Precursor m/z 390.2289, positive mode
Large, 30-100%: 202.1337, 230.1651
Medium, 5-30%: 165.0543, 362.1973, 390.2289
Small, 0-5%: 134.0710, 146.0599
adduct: [M+H]+
candidate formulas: C23H27N5O (+0.2 ppm), C15H29ClFN9 (-0.6 ppm), C13H33F2N7S2 (+2.4 ppm), C11H30F2N9O2P (-3.1 ppm), C12H30ClF2N9O (-3.5 ppm); 24 CHNOPSFCl formulas within 5 ppm
formula: C23H27N5O
precursor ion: C23H28N5O+
fragments: 362.1973 C21H24N5O+; 230.1651 C14H20N3+; 202.1337 C12H16N3+; 134.0710 C7H8N3+
smiles: c1(N2CCC(Cn3c(C)nc4ccccc4c3=O)CC2)cc(C2CCC2)ncn1
instrument: Orbitrap ID-X
collision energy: NCE 45
